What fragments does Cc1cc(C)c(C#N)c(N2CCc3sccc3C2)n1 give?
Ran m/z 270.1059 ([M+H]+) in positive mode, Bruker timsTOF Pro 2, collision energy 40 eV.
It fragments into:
mz,intensity
77.0393,5
79.0550,4
104.0501,7
106.0657,3
111.0268,4
123.0269,17
131.0608,18
133.0766,9
160.0875,100
